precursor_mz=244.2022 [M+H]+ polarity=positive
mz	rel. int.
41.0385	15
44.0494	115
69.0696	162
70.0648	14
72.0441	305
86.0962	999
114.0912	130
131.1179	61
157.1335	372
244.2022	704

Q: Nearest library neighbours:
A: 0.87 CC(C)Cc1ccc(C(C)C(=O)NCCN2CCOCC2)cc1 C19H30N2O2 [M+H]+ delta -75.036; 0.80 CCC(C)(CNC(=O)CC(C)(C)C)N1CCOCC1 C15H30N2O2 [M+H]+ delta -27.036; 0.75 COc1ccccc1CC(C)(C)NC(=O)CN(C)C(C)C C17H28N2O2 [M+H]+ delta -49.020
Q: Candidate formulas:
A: C12H25N3O2 (+1.0 ppm)
Q: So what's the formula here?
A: C12H25N3O2
Q: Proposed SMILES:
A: C1COCCN1CCNC(=O)C(N)C(C)CC
Q: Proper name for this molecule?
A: (2S,3S)-2-Amino-3-methyl-N-(2-morpholinoethyl)pentanamide
Q: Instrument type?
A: Orbitrap ID-X
Q: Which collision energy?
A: stepped or merged NCE 20/30/60
